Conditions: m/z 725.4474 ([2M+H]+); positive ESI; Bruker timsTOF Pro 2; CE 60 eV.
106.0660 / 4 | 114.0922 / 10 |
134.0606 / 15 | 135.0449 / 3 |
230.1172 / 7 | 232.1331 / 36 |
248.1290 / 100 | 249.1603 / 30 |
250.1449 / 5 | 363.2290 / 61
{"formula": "C20H30N2O4", "fragments": "363.2290 C20H31N2O4+, 249.1603 C14H21N2O2+, 248.1290 C14H18NO3+, 232.1331 C14H18NO2+, 134.0606 C8H8NO+", "groups": "carboxylic acid; amide; tertiary amine; benzene ring; morpholine", "smiles": "CC1CN(Cc2ccc(C(=O)NC(C)(C)CCC(=O)O)cc2)CC(C)O1"}
